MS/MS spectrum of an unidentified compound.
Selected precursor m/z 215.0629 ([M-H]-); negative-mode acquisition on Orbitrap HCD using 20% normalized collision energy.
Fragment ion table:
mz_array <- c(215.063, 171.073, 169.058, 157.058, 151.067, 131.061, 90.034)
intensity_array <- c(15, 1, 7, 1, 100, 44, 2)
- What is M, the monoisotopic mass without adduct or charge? 216.0710
- Which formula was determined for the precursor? C9H9F2N2O2-
- Main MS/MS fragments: 169.058 C8H7F2N2-, 151.067 C8H8FN2-, 131.061 C8H7N2-
- Neutral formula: C9H10F2N2O2
- Which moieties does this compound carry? carboxylic acid, pyrazole
- What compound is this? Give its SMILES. O=C(O)Cn1nc(C(F)F)c2c1CCC2
